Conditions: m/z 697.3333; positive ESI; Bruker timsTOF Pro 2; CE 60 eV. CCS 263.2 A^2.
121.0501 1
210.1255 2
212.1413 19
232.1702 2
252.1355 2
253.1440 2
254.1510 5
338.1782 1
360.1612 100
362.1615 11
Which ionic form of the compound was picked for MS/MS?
[2M+Na]+
Anyone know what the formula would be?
C18H27NO3S
Assign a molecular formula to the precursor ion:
C36H54N2NaO6S2+
Tentative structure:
O=S(=O)(CC(=O)N1CCC(c2cc(C)ccc2C)CC1)C(C)C
What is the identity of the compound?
1-[4-(2,5-dimethylphenyl)piperidin-1-yl]-2-(propane-2-sulfonyl)ethan-1-one
